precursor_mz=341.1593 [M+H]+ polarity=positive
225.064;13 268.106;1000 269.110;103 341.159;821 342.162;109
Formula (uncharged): C16H19F3N4O
Annotate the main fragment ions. 268.106 C13H13F3N3+
What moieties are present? amide, tertiary amine, aniline nitrogen, nitrile, benzene ring, piperazine, trifluoromethyl
Identify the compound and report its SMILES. CCNC(=O)CN1CCN(c2ccc(C(F)(F)F)c(C#N)c2)CC1
MS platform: Bruker timsTOF Pro 2
Energy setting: 20 eV
CCS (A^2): 181.6
